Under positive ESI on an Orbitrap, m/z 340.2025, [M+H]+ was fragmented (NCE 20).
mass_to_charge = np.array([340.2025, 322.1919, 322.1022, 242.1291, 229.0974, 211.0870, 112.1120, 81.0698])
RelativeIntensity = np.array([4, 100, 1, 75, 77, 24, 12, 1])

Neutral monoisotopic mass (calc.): 339.1947. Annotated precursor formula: C20H26N3O2+. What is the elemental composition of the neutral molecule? C20H25N3O2. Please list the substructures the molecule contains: amide, alcohol, benzene ring, pyrazole. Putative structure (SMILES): CN(CC1(O)CCCC1)C(=O)c1nn(-c2ccccc2)c2c1CCC2.
